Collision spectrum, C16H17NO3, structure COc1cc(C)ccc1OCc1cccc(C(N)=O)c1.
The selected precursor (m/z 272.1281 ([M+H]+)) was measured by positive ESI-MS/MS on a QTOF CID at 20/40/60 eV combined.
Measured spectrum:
- peak 77.039 19 [C6H5+]
- peak 79.055 18 [C6H7+]
- peak 91.055 17 [C7H7+]
- peak 106.066 16 [C7H8N+]
- peak 108.058 21 [C7H8O+]
- peak 134.061 100 [C8H8NO+]
- peak 151.076 69 [C9H11O2+]
- peak 272.128 17 [C16H18NO3+]
Collision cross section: 169.9
